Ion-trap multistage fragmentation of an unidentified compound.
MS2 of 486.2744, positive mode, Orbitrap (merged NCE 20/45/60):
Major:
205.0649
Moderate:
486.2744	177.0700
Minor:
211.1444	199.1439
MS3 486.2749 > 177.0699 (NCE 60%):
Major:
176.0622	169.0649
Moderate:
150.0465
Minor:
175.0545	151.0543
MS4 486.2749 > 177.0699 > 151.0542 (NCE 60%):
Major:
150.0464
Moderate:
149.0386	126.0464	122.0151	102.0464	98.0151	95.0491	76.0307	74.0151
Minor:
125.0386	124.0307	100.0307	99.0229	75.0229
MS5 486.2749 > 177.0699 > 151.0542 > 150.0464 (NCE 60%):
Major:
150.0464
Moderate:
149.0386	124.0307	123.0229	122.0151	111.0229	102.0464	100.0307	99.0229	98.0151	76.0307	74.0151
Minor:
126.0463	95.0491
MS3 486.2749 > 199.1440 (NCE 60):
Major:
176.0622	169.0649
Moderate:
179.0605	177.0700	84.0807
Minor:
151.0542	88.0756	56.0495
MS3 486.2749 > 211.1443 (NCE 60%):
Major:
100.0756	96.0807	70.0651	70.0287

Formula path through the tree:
C30H36N3O3+ -(C16H27N3O3)-> C14H9+ -(C2H2)-> C12H7+ -(H)-> C12H6+
C30H36N3O3+ -(C20H17NO)-> C10H19N2O2+
C30H36N3O3+ -(C19H17NO)-> C11H19N2O2+
adduct: [M+H]+
formula: C30H35N3O3
smiles: O=C(c1c2ccccc2cc2ccccc12)N1CCC(N2CCCC(C(=O)N3CCOCC3)C2)CC1
